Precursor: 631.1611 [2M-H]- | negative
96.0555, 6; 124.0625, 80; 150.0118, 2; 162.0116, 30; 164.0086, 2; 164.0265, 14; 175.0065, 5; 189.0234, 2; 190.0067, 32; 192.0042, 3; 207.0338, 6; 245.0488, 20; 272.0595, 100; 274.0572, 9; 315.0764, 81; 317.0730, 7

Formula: C14H13ClN6O
Fragments: 315.0764 C14H12ClN6O-; 245.0488 C13H10ClN2O-; 190.0067 C10H5ClNO-; 162.0116 C9H5ClN-; 124.0625 C4H6N5-
Smiles: O=C(Cc1c[nH]c2cc(Cl)ccc12)NC1(c2nnn[nH]2)CC1
Instrument: Bruker timsTOF Pro 2
Collision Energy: 60 eV
Ccs: 228.4
